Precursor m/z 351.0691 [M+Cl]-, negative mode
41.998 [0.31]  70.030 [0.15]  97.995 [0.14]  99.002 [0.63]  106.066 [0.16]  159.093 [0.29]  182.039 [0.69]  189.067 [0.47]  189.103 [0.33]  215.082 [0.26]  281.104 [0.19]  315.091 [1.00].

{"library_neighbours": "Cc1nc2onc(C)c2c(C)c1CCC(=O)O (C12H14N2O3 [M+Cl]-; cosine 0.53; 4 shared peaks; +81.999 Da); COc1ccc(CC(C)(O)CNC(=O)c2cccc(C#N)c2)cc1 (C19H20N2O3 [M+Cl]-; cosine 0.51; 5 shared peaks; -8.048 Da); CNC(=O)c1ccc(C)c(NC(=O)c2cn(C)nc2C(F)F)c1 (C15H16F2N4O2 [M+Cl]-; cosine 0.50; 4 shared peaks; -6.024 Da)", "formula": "C15H16N4O2S", "fragments": "315.091 C15H15N4O2S-, 189.103 C11H13N2O-, 189.067 C10H9N2O2-, 182.039 C7H8N3OS-, 99.002 C3H3N2S-", "smiles": "Cc1ccccc1NC(=O)N1CCN(c2nccs2)C(=O)C1", "instrument": "Orbitrap ID-X, MSn scans merged into one pseudo-MS2", "collision_energy": "stepped or merged NCE 15/20/40/60"}
